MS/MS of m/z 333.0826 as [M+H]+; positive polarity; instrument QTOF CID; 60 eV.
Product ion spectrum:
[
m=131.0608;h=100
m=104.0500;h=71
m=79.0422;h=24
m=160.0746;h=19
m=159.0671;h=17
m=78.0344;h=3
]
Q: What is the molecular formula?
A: C15H13FN4O2S
Q: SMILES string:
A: c1cc(F)cc(S(=O)(=O)Nc2cc(-c3cccnc3)n[nH]2)c1C
Q: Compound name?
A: 5-fluoro-2-methyl-N-[3-(pyridin-3-yl)-1H-pyrazol-5-yl]benzene-1-sulfonamide
